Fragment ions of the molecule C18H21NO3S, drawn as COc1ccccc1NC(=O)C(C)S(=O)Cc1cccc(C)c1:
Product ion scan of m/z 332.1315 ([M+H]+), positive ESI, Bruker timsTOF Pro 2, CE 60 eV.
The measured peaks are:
(77.0387 352)
(79.0544 310)
(80.0498 88)
(93.0574 79)
(103.0546 215)
(105.0700 999)
(108.0446 224)
